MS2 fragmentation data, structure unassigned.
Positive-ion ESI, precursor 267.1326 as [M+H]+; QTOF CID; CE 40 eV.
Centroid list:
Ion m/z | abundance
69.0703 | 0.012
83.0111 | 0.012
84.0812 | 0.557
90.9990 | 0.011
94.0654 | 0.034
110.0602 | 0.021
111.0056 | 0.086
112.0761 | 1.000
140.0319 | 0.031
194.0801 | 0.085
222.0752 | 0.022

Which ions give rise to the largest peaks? 194.0801 C8H11F3NO+; 112.0761 C6H10NO+; 111.0056 C3H2F3O+; 94.0654 C6H8N+; 84.0812 C5H10N+
Do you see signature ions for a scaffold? 84.0812 = tetrahydropyridinium (piperidine type)
Molecular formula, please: C11H17F3N2O2
RDB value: 3
Translate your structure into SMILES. CN(C)C(=O)C1CCCN(C(=O)CC(F)(F)F)C1
